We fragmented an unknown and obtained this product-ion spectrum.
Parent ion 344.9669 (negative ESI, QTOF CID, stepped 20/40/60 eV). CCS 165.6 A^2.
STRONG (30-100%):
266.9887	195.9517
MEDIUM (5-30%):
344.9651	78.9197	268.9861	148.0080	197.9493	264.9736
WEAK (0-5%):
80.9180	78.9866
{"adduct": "[M-H]-", "formula": "C10H11BrN4O3S", "name": "N-(5-bromo-6-cyanopyridin-2-yl)-2-(N-methylmethanesulfonamido)acetamide", "smiles": "CN(CC(=O)Nc1ccc(Br)c(C#N)n1)S(C)(=O)=O"}
